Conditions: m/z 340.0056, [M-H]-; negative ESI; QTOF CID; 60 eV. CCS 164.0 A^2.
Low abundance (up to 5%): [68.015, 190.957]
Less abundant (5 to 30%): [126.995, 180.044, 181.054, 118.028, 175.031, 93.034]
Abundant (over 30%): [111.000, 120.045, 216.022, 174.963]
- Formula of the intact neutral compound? C14H12ClNO5S
- Resolved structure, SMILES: OC(=O)c1ccc(S(=O)(=O)N(C)c2cccc(O)c2)cc1Cl
